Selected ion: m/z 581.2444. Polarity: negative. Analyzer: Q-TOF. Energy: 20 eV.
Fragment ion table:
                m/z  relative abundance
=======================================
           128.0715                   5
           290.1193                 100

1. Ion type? [2M-H]-
2. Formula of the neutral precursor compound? C16H18FNO3
3. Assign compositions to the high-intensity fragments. 290.1193 C16H17FNO3-, 128.0715 C6H10NO2-
4. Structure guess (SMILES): C1CC(C(=O)O)CCN1C(=O)CC=Cc1cccc(F)c1
